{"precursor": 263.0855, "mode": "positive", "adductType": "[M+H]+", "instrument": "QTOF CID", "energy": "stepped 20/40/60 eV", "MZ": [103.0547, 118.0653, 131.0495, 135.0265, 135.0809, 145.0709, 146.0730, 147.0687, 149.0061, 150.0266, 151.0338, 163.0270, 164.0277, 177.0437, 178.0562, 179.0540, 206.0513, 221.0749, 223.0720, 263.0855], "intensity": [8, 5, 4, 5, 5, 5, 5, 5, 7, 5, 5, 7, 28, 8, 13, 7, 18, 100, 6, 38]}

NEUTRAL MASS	262.0776
PRECURSOR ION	C13H15N2O2S+
FRAGMENTS	221.0749 C11H13N2OS+, 206.0513 C10H10N2OS+, 178.0562 C9H10N2S+
FORMULA	C13H14N2O2S
GROUPS	amide; methoxy; benzene ring; thiazole
SMILES	COc1ccc(-c2nc(NC(C)=O)sc2C)cc1
